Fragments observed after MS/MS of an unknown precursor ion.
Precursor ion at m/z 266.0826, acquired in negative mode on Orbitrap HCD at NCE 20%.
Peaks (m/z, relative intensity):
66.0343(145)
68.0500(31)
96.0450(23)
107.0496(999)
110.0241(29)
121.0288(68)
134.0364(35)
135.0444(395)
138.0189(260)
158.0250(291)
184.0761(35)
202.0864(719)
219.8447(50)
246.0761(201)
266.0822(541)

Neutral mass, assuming [M-H]-: 266.0826 + 1.0073 = 267.0899 Da.
12 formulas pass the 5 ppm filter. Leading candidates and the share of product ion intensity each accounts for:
C7H15FN5O3P +0.8 ppm, 92%
C16H13NO3 +1.2 ppm, 84%
C11H16F3NOS -2.2 ppm, 81%
C13H14FNO4 -3.0 ppm, 98%
Most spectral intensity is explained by C13H14FNO4; it sits at -3.0 ppm with RDBE 7.
Fragment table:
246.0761 C13H12NO4-, loss of hydrogen fluoride (FH)
202.0864 C12H12NO2-, loss of CHFO2
138.0189 C6H4NO3-, loss of C7H9FO
135.0444 C8H7O2-, loss of C5H6FNO2
134.0364 C8H6O2-, loss of C5H7FNO2
107.0496 C7H7O-, loss of C6H6FNO3
66.0343 C4H4N-, loss of C9H9FO4
Parts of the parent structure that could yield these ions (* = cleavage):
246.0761 *C1CC(C(=O)O)N(C(=O)OCc2ccccc2)C1
202.0864 *C1CC(*)N(C(=O)OCc2ccccc2)C1
138.0189 *C(=O)N1CC(*)CC1C(=O)O
135.0444 *C(=O)OCc1ccccc1
Confirmed: O=C(O)C1CC(F)CN1C(=O)OCc1ccccc1 (C13H14FNO4).
